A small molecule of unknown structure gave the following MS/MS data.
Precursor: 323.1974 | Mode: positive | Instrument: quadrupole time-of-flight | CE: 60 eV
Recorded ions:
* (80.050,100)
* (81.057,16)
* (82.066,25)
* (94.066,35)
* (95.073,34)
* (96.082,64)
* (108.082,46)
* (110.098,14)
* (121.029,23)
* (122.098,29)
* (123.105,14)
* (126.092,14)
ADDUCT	[M+H]+
NEUTRAL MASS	322.1893
PRECURSOR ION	C17H27N2O4+
FRAGMENTS	108.082 C7H10N+; 96.082 C6H10N+; 80.050 C5H6N+
FORMULA	C17H26N2O4
NAME	2-{1-[2-(2-ethoxyphenoxy)ethyl]-3-hydroxypiperidin-3-yl}acetamide
SMILES	CCOc1ccccc1OCCN1CCCC(O)(CC(N)=O)C1
